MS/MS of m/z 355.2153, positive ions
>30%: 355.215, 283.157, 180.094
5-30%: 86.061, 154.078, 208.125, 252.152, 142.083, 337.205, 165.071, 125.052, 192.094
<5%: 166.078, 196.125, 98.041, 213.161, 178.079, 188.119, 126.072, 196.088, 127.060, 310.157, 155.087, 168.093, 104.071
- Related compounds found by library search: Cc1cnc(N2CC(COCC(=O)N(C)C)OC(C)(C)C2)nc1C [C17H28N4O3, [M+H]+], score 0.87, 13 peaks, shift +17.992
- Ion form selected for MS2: [M+H]+
- Neutral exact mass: 354.2067
- Molecular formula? C17H27FN4O3
- What's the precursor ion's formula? C17H28FN4O3+
- Annotate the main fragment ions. 283.157 C13H20FN4O2+; 180.094 C9H11FN3+; 86.061 C4H8NO+
- Write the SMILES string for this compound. n1cnc(N2CC(COCC(=O)N(C)C)OC(C)(C)C2)c(F)c1CC
- Instrument: Bruker timsTOF Pro 2
- Collision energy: stepped 20/40/60 eV
- CCS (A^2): 180.8
